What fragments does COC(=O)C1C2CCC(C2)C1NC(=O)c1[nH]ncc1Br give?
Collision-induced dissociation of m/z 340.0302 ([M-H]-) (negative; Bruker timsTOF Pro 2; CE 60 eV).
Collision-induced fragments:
78.9190 999
117.9300 334
144.9407 401
169.9348 48
CCS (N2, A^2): 170.5
